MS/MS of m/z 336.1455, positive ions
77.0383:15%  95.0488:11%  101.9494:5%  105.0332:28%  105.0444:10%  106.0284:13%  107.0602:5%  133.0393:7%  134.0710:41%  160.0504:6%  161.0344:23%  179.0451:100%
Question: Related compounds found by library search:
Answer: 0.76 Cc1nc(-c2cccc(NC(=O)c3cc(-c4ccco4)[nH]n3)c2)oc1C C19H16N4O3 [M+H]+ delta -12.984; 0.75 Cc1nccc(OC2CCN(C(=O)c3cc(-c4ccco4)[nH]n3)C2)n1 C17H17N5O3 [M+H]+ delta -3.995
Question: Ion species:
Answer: [M+H]+
Question: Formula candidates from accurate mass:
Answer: C18H17N5O2 (0.0 ppm), C10H19ClFN9O (-0.9 ppm), C16H22N3O3P (-4.9 ppm); 24 CHNOPSFCl formulas within 5 ppm
Question: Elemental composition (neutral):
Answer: C18H17N5O2
Question: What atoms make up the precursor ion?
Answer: C18H18N5O2+
Question: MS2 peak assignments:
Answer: 161.0344 C8H5N2O2+; 160.0504 C8H6N3O+; 134.0710 C7H8N3+; 133.0393 C7H5N2O+; 107.0602 C6H7N2+; 105.0444 C6H5N2+; 77.0383 C6H5+
Question: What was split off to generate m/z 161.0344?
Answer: C10H13N3
Question: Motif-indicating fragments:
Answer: 77.0383 = phenyl
Question: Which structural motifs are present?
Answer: amide, benzene ring, furan, pyrazole
Question: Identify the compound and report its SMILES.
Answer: CC(C)n1ncc2ccc(NC(=O)c3cc(-c4ccco4)[nH]n3)cc21
Question: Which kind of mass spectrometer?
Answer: Orbitrap ID-X
Question: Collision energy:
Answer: NCE 60
